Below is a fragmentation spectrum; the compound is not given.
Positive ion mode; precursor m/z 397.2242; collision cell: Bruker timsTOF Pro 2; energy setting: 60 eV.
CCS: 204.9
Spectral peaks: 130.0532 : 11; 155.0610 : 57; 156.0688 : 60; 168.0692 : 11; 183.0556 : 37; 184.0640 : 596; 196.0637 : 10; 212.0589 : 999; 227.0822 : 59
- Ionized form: [M+H]+
- Based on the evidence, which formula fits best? C22H28N4O3
- Calc. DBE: 11
- Which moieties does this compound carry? amide, methoxy, tertiary amine, aniline nitrogen, benzene ring, pyridine, piperazine
- What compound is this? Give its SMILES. COc1ccccc1Nc1ncccc1C(=O)N1CCN(C2CCOCC2)CC1
